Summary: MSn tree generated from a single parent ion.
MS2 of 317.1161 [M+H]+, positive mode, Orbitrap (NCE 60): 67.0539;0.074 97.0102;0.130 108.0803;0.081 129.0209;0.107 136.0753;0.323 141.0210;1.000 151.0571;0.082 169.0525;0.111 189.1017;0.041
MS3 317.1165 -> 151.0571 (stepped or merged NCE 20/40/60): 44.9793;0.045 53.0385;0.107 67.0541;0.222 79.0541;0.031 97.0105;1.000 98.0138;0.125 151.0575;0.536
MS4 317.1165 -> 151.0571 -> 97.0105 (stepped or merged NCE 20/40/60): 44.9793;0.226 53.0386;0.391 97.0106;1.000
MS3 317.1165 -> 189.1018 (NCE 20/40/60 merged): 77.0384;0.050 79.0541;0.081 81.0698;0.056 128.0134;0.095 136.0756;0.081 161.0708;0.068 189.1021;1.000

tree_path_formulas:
C16H18ClN4O+ -(C5H5ClN2)-> C11H13N2O+
FORMULA: C16H17ClN4O
SMILES: O=c1cc2c(nn1CC1CN(c3ccncc3Cl)C1)CCC2
